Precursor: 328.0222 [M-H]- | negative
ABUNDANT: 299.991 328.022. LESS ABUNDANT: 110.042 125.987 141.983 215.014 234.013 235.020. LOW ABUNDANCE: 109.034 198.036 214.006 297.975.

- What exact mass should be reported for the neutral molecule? 329.0289
- Which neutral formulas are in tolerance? C14H13ClFNO3S (+1.8 ppm), C7H12F4NO7P (+2.2 ppm), C8H13F5NO3PS (+6.3 ppm), C17H9F2NO2S (-8.3 ppm); 98 CHNOPSFCl formulas within 10 ppm
- What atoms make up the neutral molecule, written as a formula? C14H13ClFNO3S
- Molecular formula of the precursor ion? C14H12ClFNO3S-
- In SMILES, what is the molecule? CCOc1ccc(Cl)cc1S(=O)(=O)Nc1ccc(F)cc1
- Best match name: 5-chloro-2-ethoxy-N-(4-fluorophenyl)benzene-1-sulfonamide
- Which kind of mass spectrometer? Bruker timsTOF Pro 2
- Collision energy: stepped 20/40/60 eV
- Collision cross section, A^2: 166.8
